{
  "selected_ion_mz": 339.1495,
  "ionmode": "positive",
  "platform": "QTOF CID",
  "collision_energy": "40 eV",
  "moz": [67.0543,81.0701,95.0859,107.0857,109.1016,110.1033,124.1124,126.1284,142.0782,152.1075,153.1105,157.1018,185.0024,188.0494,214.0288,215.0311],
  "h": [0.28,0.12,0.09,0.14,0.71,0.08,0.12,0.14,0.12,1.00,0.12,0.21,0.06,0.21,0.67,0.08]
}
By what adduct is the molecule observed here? [M+H]+
Candidate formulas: C9H21F3N4O6 (+2.7 ppm), C11H21F2N6O2P (-2.8 ppm), C15H22N4O3S (+2.8 ppm); 52 CHNOPSFCl formulas within 10 ppm
Suggest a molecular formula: C15H22N4O3S
Give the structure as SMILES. O=S(=O)(NC)c1ccc(NC(=O)N2CCC3CCCCC32)nc1
Best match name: (3aR,7aR)-N-[5-(methylsulfamoyl)pyridin-2-yl]-octahydro-1H-indole-1-carboxamide
